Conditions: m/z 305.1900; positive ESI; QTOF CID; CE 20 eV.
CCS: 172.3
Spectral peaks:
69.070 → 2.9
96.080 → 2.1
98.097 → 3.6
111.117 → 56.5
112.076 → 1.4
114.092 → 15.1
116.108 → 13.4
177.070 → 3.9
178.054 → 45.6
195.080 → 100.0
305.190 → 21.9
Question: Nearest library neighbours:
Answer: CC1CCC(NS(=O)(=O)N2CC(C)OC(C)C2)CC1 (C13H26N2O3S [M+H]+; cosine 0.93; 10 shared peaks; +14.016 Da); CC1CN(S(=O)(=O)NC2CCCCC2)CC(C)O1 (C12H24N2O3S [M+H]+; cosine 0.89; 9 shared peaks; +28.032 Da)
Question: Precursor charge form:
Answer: [M+H]+
Question: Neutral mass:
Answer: 304.1821
Question: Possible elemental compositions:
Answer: C14H25F5O (+0.5 ppm), C14H28N2O3S (+2.2 ppm), C17H24F4 (+4.3 ppm), C15H21FN6 (+5.1 ppm); 14 CHNOPSFCl formulas within 10 ppm
Question: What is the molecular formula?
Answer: C14H28N2O3S
Question: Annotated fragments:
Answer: 178.054 C6H12NO3S+, 114.092 C6H12NO+, 111.117 C8H15+
Question: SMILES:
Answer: CC1CN(S(=O)(=O)NC2CCCC(C)C2C)CC(C)O1
